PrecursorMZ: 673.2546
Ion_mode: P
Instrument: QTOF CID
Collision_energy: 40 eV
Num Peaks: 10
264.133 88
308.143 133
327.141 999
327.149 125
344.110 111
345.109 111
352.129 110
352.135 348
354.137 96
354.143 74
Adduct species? [2M+H]+
What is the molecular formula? C17H21ClN2O3
